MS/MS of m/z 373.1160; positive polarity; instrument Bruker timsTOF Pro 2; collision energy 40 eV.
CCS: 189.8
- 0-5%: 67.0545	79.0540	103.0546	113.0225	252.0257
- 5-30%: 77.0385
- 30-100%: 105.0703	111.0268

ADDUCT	[M+H]+
FORMULA	C18H20N4OS2
FRAGMENTS	111.0268 C6H7S+; 105.0703 C8H9+; 77.0385 C6H5+
DIAGNOSTIC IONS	77.0385 = phenyl
GROUPS	amide, thioether, benzene ring, thiophene
SMILES	Cc1ccccc1CNC(=O)CSc1nncn1CCc1cccs1
NAME	N-[(2-methylphenyl)methyl]-2-({4-[2-(thiophen-2-yl)ethyl]-4H-1,2,4-triazol-3-yl}sulfanyl)acetamide
